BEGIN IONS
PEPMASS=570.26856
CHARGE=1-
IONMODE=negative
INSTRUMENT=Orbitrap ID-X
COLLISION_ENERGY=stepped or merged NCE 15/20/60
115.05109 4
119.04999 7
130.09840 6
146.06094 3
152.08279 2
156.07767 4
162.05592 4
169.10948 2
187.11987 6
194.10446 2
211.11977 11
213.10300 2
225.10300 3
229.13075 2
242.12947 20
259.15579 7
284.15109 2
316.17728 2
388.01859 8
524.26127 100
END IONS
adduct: [M+HCOO]-
fragments: 524.26127 C26H34N7O5-; 259.15579 C14H19N4O-; 242.12947 C14H16N3O-; 211.11977 C9H15N4O2-; 119.04999 C8H7O-
formula: C26H35N7O5
name: DTP3
smiles: CC(=O)NC(Cc1ccc(O)cc1)C(=O)NC(CCCN=C(N)N)C(=O)NC(Cc1ccccc1)C(N)=O
